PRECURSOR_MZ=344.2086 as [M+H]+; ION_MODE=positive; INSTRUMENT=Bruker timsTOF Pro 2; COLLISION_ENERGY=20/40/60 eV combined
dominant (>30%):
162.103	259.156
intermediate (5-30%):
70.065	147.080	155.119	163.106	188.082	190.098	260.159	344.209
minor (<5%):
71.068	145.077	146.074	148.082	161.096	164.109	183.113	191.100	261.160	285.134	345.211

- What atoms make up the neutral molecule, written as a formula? C18H25N5O2
- Elucidated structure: Cc1nc2cc(NC(=O)C3CCCN3C(=O)NC(C)C)ccc2n1C
